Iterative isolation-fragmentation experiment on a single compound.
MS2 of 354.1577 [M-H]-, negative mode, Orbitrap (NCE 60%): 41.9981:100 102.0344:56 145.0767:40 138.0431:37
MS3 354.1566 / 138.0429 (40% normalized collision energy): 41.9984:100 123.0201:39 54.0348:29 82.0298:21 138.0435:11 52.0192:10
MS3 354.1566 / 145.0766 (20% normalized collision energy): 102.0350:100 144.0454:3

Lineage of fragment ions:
C18H20N5O3-, minus C9H11N3O3 gives C9H9N2-
1. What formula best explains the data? C18H21N5O3
2. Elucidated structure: CN1C(=O)NC2(CCN(C(=O)c3cc(C#N)cc(N(C)C)c3)CC2)C1=O
